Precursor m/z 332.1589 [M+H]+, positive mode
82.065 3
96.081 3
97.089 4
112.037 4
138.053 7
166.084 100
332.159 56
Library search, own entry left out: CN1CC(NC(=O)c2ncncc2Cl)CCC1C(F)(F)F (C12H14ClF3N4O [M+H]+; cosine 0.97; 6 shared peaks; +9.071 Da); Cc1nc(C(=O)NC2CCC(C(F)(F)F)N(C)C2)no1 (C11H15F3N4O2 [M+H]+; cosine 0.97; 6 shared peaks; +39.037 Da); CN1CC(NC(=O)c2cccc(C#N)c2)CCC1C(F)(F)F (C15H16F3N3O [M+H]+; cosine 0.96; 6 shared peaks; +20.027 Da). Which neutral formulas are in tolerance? C15H20F3N3O2 (+2.6 ppm), C20H23ClFN (+4.0 ppm), C15H23F2N3OS (-4.1 ppm), C11H27Cl2N5O2 (-7.7 ppm); 45 CHNOPSFCl formulas within 10 ppm. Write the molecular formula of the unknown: C15H20F3N3O2. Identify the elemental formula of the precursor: C15H21F3N3O2+. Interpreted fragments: 166.084 C7H11F3N+; 138.053 C5H7F3N+; 112.037 C3H5F3N+; 97.089 C6H11N+; 82.065 C5H8N+. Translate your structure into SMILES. CN1CC(NC(=O)c2coc(CC3CC3)n2)CCC1C(F)(F)F. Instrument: Bruker timsTOF Pro 2. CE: 20/40/60 eV combined. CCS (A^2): 175.7.
